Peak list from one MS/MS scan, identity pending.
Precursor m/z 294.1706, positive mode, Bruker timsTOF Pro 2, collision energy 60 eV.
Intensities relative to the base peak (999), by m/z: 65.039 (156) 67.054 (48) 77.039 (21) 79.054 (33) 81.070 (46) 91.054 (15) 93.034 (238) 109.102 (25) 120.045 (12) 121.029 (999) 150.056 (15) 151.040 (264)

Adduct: [M+H]+
Formula: C16H23NO4
Name: N-(2,2,5,5-tetramethyloxolan-3-yl)-4H,6H,7H-furo[3,4-c]pyran-1-carboxamide
Smiles: CC1(C)CC(NC(=O)c2occ3c2CCOC3)C(C)(C)O1
